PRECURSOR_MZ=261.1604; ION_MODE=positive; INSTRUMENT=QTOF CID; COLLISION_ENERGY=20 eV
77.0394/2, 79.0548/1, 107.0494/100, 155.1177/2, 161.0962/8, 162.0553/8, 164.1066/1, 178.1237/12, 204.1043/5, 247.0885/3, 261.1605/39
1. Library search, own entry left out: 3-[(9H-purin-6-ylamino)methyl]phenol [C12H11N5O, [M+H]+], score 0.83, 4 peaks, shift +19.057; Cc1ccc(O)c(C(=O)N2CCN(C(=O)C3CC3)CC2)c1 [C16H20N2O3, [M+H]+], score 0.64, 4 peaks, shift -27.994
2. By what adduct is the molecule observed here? [M+H]+
3. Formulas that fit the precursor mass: C8H20N8S (-0.2 ppm), C15H20N2O2 (+2.5 ppm), C8H17FN8O (+8.4 ppm); 8 CHNOPSFCl formulas within 10 ppm
4. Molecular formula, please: C15H20N2O2
5. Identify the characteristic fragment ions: 77.0394 = phenyl
6. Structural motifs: phenol; urea; benzene ring
7. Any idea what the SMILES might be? C1(NC(=O)N(Cc2cccc(O)c2)CC2CC2)CC1
